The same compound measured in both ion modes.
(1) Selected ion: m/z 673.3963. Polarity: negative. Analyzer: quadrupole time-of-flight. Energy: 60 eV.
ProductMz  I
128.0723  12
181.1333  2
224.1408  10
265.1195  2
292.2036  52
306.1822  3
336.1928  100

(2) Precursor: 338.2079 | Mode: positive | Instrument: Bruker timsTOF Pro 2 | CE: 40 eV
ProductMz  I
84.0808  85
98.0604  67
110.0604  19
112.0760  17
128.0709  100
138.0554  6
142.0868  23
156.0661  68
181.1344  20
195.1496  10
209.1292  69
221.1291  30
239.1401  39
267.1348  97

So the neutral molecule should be 337.2018 from 673.3963 as [2M-H]-; 337.2006 from 338.2079 as [M+H]+.
What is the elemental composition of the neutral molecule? C17H27N3O4. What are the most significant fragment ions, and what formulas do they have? from the [M+H]+ precursor, 267.1348 C13H19N2O4+; 209.1292 C11H17N2O2+; 156.0661 C7H10NO3+; 128.0709 C6H10NO2+; 84.0808 C5H10N+. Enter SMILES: CC1(C(=O)O)CCN(C(=O)C2CCCN(C(=O)N3CCCC3)C2)C1.
